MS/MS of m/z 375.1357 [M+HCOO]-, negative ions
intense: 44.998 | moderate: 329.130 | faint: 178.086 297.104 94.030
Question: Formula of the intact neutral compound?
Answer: C18H19FN2O3
Question: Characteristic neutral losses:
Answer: CH2O2 (formic acid from the adduct) to 329.130
Question: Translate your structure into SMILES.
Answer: COc1cc(=O)n2c(c1C(=O)NCc1ccc(F)cc1)CCCC2
Question: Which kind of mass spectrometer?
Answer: Orbitrap ID-X
Question: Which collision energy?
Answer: NCE 20%
